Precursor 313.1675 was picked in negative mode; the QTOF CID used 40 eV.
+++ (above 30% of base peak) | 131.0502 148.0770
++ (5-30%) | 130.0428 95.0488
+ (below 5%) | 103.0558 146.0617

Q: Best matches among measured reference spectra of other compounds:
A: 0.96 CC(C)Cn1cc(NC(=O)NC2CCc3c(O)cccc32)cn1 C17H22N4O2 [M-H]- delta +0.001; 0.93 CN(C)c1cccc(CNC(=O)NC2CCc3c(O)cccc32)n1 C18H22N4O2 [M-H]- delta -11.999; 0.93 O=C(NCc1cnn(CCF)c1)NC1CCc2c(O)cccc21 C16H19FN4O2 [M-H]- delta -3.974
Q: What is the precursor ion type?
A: [M-H]-
Q: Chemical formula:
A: C17H22N4O2
Q: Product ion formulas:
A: 148.0770 C9H10NO-; 131.0502 C9H7O-; 130.0428 C7H4N3-; 95.0488 C6H7O-
Q: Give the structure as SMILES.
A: Cc1cc(NC(=O)NC2CCc3c(O)cccc32)nn1C(C)C
